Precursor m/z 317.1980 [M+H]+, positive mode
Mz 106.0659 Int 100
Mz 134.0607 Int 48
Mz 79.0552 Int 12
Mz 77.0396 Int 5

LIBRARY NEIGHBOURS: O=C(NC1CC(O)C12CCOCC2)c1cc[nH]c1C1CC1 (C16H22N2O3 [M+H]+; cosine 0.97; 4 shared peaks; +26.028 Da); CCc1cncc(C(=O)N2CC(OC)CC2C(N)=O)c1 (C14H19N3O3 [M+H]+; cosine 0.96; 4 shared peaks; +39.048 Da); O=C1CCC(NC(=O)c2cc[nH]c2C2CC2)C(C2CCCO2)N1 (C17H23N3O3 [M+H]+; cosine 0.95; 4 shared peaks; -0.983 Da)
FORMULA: C17H24N4O2
FRAGMENTS: 134.0607 C8H8NO+, 106.0659 C7H8N+, 79.0552 C6H7+, 77.0396 C6H5+
SMILES: CC(C)N1C(=O)NC2CN(C(=O)c3cc[nH]c3C3CC3)CCC21
INSTRUMENT: Bruker timsTOF Pro 2
COLLISION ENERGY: 40 eV
CCS: 170.0
